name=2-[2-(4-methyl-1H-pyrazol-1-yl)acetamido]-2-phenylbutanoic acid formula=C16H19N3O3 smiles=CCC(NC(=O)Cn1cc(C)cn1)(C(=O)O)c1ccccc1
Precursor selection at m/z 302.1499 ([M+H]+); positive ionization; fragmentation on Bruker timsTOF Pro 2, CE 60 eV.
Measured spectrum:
  77.0395(437) [C6H5+]
  79.0551(809) [C6H7+]
  83.0613(58) [C4H7N2+]
  91.0547(1000) [C7H7+]
  95.0609(929) [C5H7N2+]
  107.0498(110) [C7H7O+]
  115.0547(300) [C9H7+]
  117.0706(181) [C9H9+]
  134.0968(64) [C9H12N+]
